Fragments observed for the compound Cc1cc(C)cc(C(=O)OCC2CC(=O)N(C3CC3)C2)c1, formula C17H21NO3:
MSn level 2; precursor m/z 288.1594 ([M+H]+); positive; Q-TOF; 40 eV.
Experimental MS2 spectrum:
77.0389 Th / 74 [C6H5+]; 79.0543 Th / 124 [C6H7+]; 103.0544 Th / 87 [C8H7+]; 105.0701 Th / 999 [C8H9+]; 133.0653 Th / 759 [C9H9O+]
Collision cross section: 167.5
